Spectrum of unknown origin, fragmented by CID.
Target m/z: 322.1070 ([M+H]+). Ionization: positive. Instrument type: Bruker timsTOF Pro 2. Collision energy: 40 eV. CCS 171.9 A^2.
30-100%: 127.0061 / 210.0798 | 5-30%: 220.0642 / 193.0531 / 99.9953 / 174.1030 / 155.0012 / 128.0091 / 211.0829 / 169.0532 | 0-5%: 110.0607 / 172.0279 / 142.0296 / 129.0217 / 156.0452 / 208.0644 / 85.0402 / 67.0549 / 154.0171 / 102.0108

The [M+H]+ assignment implies a neutral mass of 322.1070 - 1.0073 = 321.0997 Da.
Of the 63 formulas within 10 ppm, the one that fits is C14H16ClN5O2 (+1.5 ppm, RDBE 9).
Fragment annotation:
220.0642 C11H11ClN3+, loss of C3H6N2O2
210.0798 C10H13ClN3+, loss of C4H4N2O2
174.1030 C10H12N3+, loss of C4H5ClN2O2
155.0012 C6H4ClN2O+, loss of C8H13N3O
127.0061 C5H4ClN2+, loss of C9H13N3O2
Product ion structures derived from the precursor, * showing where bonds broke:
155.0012 *C(=O)c1nc(C)ncc1Cl
127.0061 *c1nc(C)ncc1Cl
The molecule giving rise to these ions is Cc1ncc(Cl)c(C(=O)NC2CCCC2Oc2cn[nH]c2)n1 (C14H16ClN5O2).
Isomers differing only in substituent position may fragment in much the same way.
